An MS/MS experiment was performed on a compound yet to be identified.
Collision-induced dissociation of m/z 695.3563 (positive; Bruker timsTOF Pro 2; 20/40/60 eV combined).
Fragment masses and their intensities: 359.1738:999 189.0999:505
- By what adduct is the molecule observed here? [2M+Na]+
- Empirical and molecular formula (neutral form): C21H24N2O2
- Putative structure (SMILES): COCCN(Cc1ccccn1)C(=O)C1CC12CCc1ccccc12
